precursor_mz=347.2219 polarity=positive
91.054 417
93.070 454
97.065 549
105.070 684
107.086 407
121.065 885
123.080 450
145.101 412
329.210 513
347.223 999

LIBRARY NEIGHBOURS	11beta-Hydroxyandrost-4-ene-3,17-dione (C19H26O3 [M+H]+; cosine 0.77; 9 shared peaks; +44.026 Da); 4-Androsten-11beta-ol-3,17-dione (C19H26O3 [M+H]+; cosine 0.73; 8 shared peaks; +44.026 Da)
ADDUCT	[M+H]+
NEUTRAL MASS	346.2144
FORMULA	C21H30O4
FRAGMENTS	329.210 C21H29O3+, 121.065 C8H9O+, 105.070 C8H9+, 97.065 C6H9O+, 93.070 C7H9+
NEUTRAL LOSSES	H2O (water) to 329.210
SMILES	CC12CCC(=O)C=C1CCC1C2C(O)CC2(C)C(C(=O)CO)CCC12
NAME	Corticosterone
MAIN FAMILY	Hominidae
INSTRUMENT	Orbitrap ID-X
COLLISION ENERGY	stepped or merged NCE 20/30/60
